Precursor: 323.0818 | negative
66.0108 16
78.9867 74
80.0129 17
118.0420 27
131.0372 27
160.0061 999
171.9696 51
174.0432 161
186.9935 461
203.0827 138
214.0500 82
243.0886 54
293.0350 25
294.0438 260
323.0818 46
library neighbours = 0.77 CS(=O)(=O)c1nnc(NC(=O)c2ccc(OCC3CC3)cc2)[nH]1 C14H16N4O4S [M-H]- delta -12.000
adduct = [M-H]-
candidate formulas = C13H16N4O4S (-0.5 ppm), C8H11F3N8O3 (-4.8 ppm), C11H21N2O5PS (-5.6 ppm); 72 CHNOPSFCl formulas within 10 ppm
formula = C13H16N4O4S
smiles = CCOc1ccc(C(=O)Nc2nnc(S(C)(=O)=O)[nH]2)cc1C
name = 4-ethoxy-N-(5-methanesulfonyl-4H-1,2,4-triazol-3-yl)-3-methylbenzamide
instrument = Bruker timsTOF Pro 2
collision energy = 40 eV
ccs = 182.4
